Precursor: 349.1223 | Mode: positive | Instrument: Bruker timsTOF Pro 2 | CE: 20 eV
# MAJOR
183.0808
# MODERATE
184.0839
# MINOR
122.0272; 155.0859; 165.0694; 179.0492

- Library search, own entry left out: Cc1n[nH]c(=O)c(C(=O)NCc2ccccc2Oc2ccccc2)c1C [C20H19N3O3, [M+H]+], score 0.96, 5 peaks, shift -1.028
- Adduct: [M+H]+
- Formula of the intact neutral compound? C17H20N2O4S
- Which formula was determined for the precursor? C17H21N2O4S+
- What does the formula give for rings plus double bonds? 9
- Write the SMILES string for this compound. O=C(CN(C)S(C)(=O)=O)NCc1ccccc1Oc1ccccc1
